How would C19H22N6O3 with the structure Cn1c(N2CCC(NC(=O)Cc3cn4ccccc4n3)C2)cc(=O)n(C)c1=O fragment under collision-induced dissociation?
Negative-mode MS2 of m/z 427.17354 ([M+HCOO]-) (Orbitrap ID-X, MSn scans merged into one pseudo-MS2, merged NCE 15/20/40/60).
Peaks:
strong (>30%): 44.99769 381.16827 [C19H21N6O3-]
medium (5-30%): 131.06131 [C8H7N2-] 223.11997 [C10H15N4O2-]
weak (<5%): 139.09831 41.99837 [CNO-]
